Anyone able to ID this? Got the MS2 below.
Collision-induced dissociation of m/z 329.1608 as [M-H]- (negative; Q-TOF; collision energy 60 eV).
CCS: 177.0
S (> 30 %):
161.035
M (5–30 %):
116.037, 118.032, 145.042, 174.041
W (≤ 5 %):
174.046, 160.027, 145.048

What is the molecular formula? C17H22N4O3
Compound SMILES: c1cccc2c(=O)n(CCO)c(N3CCC(C(=O)N(C)C)C3)nc12
